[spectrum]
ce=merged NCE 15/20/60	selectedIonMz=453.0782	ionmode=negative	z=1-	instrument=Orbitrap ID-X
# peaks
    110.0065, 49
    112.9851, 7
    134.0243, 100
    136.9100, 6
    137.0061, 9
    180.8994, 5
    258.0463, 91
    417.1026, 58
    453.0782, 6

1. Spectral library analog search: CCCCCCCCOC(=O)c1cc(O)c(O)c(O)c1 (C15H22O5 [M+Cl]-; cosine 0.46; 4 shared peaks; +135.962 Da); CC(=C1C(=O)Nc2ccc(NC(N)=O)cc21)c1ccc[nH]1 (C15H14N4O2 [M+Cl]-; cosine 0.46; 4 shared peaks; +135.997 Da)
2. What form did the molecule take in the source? [M+Cl]-
3. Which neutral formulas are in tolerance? C15H28Cl2N2O5S (-1.9 ppm), C12H19ClF4N8S (+2.4 ppm), C22H18N4O3S (-2.8 ppm), C19H19ClF4N2O2 (+4.0 ppm); 113 CHNOPSFCl formulas within 5 ppm
4. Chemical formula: C22H18N4O3S
5. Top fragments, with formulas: 417.1026 C22H17N4O3S-; 137.0061 C7H5OS-; 134.0243 C7H4NO2-; 110.0065 C5H4NS-
6. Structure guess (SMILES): O=C(CSc1ccncc1)Nc1ccc(OCc2nnc(-c3ccccc3)o2)cc1
7. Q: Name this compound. N-{4-[(5-PHENYL-1,3,4-OXADIAZOL-2-YL)METHOXY]PHENYL}-2-(PYRIDIN-4-YLSULFANYL)ACETAMIDE
